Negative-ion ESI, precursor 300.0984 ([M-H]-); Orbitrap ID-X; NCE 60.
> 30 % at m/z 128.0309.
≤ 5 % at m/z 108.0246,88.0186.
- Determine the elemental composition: C13H17F2N3OS
- Identify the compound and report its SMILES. Fc1cc(F)cc(NC(=S)NCCN2CCOCC2)c1
